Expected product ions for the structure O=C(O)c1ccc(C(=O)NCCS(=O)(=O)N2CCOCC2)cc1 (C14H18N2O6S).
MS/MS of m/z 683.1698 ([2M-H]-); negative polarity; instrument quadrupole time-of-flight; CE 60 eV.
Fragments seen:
75.9865[0.03] CH2NOS-
105.9974[0.24] C2H4NO2S-
120.0114[0.05] C3H6NO2S-
120.0449[1.00] C7H6NO-
146.0617[0.05] C9H8NO-
150.0231[0.36] C4H8NO3S-
190.0511[0.03] C10H8NO3-
212.0388[0.19] C9H10NO3S-
253.0645[0.09] C11H13N2O3S-
297.0913[0.21] C13H17N2O4S-
CCS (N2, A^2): 257.3
